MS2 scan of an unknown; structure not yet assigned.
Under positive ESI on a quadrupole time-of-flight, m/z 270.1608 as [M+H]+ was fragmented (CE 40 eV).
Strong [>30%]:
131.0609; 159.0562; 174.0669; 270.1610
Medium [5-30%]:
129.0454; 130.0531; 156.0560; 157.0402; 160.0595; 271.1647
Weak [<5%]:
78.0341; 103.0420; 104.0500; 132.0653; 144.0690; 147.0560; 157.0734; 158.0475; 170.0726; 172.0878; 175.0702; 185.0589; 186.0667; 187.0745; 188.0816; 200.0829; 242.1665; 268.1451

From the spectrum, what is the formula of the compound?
C16H19N3O
Which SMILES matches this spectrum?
O=C(NCCC1CCCC1)c1ccnc2ccncc12
